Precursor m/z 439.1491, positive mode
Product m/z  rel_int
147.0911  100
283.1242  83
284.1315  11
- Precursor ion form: [M+H]+
- Best-fit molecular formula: C24H23FN2O3S
- Functional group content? amide; aniline nitrogen; sulfonamide; benzene ring; aryl fluoride
- Any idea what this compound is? 2-(4-fluorophenyl)-N-[1-(4-methylbenzenesulfonyl)-1,2,3,4-tetrahydroquinolin-6-yl]acetamide
- Propose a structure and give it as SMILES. Cc1ccc(S(=O)(=O)N2CCCc3cc(NC(=O)Cc4ccc(F)cc4)ccc32)cc1
- Instrument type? Orbitrap ID-X
- Which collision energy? 30% (normalized)
